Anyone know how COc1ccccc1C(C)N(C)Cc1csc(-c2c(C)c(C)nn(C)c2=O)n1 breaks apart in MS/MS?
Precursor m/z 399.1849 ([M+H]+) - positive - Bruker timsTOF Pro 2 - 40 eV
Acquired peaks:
below 5% | 79.0544 [C6H7+] 103.0547 [C8H7+] 120.0574 236.0681
5-30% | 105.0704 [C8H9+] 164.0825
above 30% of base peak | 135.0812 [C9H11O+] 234.0702 [C11H12N3OS+]
